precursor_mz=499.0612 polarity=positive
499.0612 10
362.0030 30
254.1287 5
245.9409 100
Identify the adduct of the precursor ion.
[M+H]+
Molecular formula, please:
C22H19IN4O2
Structure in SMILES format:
Cc1ccc(C2Nc3ccc(I)cc3C(=O)N2NC(=O)c2ccncc2)c(C)c1
Instrument:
Orbitrap ID-X
Which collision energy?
NCE 20
